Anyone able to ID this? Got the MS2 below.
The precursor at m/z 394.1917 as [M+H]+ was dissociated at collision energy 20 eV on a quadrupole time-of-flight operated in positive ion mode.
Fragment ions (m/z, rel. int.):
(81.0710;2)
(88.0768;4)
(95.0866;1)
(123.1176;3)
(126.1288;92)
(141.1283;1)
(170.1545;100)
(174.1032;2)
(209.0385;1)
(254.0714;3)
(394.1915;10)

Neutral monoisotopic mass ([M+H]+): 394.1917 - 1.0073 = 393.1844 Da
Elemental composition C18H27N5O3S (+2.4 ppm, RDBE 8), picked from 79 formulas within 10 ppm.
The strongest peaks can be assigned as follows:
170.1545 C10H20NO+, loss of C8H8N4O2S
126.1288 C8H16N+, loss of C10H12N4O3S
88.0768 C4H10NO+, loss of C14H18N4O2S
Pretty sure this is CS(=O)(=O)c1ccc(-n2nnnc2CNC(CCO)C2CCCCC2)cc1 - formula checks out as C18H27N5O3S.
